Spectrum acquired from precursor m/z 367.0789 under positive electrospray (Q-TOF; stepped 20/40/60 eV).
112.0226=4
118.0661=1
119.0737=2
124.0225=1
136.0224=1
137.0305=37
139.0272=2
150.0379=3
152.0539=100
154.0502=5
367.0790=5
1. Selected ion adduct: [M+H]+
2. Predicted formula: C16H18N2O4S2
3. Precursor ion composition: C16H19N2O4S2+
4. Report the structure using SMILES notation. Cc1csc(C2(NS(=O)(=O)c3cccc4c3OCCO4)CCC2)n1
